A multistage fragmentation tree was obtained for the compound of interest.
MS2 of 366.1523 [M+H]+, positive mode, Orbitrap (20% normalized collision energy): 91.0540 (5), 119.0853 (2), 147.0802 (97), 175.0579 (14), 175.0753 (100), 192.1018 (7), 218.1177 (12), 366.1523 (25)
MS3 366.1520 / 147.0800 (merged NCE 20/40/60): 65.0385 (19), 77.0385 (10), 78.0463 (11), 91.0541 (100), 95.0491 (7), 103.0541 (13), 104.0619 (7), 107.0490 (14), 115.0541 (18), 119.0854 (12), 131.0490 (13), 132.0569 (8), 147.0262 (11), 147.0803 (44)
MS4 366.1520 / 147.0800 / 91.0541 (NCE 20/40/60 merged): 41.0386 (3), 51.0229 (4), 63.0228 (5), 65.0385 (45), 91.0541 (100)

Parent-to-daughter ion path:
C22H24NO2S+, minus C12H13NOS gives C10H11O+, minus C3H4O gives C7H7+
What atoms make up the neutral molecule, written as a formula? C22H23NO2S
Structure, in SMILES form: COc1ccccc1C1(C(=O)NC(C)Cc2csc3ccccc23)CC1
